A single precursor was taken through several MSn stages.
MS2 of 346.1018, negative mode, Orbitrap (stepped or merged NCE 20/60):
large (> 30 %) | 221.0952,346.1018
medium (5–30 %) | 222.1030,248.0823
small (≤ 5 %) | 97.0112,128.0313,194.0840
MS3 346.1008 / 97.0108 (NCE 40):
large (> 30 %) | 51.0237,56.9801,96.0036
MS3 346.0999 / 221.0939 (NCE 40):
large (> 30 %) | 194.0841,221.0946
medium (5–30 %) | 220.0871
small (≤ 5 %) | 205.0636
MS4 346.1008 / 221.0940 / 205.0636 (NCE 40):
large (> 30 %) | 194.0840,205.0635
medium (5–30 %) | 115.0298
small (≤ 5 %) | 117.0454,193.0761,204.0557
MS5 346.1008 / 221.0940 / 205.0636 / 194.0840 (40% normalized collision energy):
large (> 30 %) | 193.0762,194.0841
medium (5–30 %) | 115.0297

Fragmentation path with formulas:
C20H16N3OS-, minus C15H11N3O gives C5H5S-
What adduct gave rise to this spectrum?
[M-H]-
What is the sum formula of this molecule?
C20H17N3OS
Elucidated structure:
Cc1ccc2nc(-c3ccc(NC(=O)Cc4cccs4)cc3)[nH]c2c1
